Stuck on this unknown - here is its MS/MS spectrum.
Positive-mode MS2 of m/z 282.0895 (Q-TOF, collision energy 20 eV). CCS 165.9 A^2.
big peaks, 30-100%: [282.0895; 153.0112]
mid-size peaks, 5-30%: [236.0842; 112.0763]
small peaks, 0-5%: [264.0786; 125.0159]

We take [M+H]+, so the intact neutral weighs 282.0895 - 1.0073 = 281.0822 Da.
The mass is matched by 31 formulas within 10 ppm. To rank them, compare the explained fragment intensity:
C9H13F2N3O5 -0.4 ppm, 100%
C14H16ClNO3 +1.3 ppm, 100%
C13H16NO4P +1.9 ppm, 100%
C12H12FN3O4 +3.7 ppm, 100%
C12H15N3O3S -4.2 ppm, 100%
Coverage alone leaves C14H16ClNO3 and C9H13F2N3O5 tied. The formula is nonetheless C14H16ClNO3 (+1.3 ppm, RDBE 7).
How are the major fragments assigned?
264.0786 C14H15ClNO2+, loss of water (H2O)
236.0842 C13H15ClNO+, loss of formic acid (or H2O + CO) (CH2O2)
153.0112 C8H6ClO+, loss of C6H11NO2
112.0763 C6H10NO+, loss of C8H7ClO2
Fragment-to-structure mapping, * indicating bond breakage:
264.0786 *C(=O)C1CCN(C(=O)c2cc(C)cc(Cl)c2)CC1
236.0842 *C1CCN(C(=O)c2cc(C)cc(Cl)c2)CC1
153.0112 *C(=O)c1cc(C)cc(Cl)c1
In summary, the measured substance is C(=O)(O)C1CCN(C(=O)c2cc(C)cc(Cl)c2)CC1, of composition C14H16ClNO3.
